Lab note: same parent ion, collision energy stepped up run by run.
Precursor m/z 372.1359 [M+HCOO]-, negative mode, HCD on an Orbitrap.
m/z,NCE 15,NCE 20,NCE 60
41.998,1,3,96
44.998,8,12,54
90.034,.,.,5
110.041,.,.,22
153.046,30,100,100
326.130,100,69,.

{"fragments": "326.130 C18H17FN3O2-, 110.041 C6H5FN-, 41.998 CNO-", "formula": "C18H18FN3O2", "smiles": "NC(=O)c1cc(NC(=O)NC2(Cc3ccccc3)CC2)ccc1F"}
